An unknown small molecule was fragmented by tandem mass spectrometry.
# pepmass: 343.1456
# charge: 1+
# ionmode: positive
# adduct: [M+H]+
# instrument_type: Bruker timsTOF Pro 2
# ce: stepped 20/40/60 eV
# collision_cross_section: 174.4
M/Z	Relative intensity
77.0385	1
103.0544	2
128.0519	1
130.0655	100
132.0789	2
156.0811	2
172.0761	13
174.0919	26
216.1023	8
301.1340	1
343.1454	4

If [M+H]+ is correct, the neutral compound is 343.1456 - 1.0073 = 342.1383 Da.
Candidates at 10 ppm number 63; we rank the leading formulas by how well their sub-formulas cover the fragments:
C19H19FN2O3 +1.0 ppm, 100%
C16H20F2N2O4 -2.3 ppm, 100%
C15H18N8S +2.4 ppm, 100%
C14H23ClN6S -3.0 ppm, 100%
C19H22N2O2S -5.5 ppm, 100%
Coverage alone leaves C19H19FN2O3 and C15H18N8S tied. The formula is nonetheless C19H19FN2O3 (+1.0 ppm, RDBE 11).
Going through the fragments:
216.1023 C13H14NO2+, loss of C6H6FNO
172.0761 C11H10NO+, loss of C8H10FNO2
130.0655 C9H8N+, loss of C10H12FNO3
Substructure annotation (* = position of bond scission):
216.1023 *C(=O)CCC1CN(C(C)=O)c2ccccc21
172.0761 *CC1CN(C(C)=O)c2ccccc21
130.0655 *CC1CN(*)c2ccccc21
Identity: 3-(1-acetyl-2,3-dihydro-1H-indol-3-yl)-N-(5-fluoro-2-hydroxyphenyl)propanamide, C19H19FN2O3, structure CC(=O)N1CC(CCC(=O)Nc2cc(F)ccc2O)c2ccccc21.
